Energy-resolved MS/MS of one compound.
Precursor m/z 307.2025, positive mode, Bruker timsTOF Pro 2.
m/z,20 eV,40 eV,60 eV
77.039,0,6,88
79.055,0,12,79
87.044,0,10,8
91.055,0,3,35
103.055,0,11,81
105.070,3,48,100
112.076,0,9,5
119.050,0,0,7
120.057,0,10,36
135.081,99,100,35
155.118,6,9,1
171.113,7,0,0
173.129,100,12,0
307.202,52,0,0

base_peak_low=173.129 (C8H17N2O2+); base_peak_high=105.070 (C8H9+)
ADDUCT	[M+H]+
FRAGMENTS	173.129 C8H17N2O2+, 135.081 C9H11O+, 120.057 C8H8O+, 105.070 C8H9+, 103.055 C8H7+, 91.055 C7H7+, 87.044 C4H7O2+, 79.055 C6H7+
FORMULA	C17H26N2O3
SMILES	COc1cccc(C(C)N2CCN(CCCC(=O)O)CC2)c1
